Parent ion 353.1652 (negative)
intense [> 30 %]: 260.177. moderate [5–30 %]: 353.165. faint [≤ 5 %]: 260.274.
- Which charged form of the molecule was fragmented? [M-H]-
- How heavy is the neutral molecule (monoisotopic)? 354.1726
- MolecularFormula: C16H26N4O3S
- Which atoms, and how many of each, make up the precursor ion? C16H25N4O3S-
- Fragmentation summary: 260.177 C15H22N3O-
- functional_groups: amide, tertiary amine, sulfonamide, benzene ring, piperazine
- Deduced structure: CC(C(=O)Nc1ccc(CC)cc1)N1CCN(S(=O)(=O)NC)CC1
- Instrument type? Bruker timsTOF Pro 2
- CE: 20 eV
- CCS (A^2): 189.8
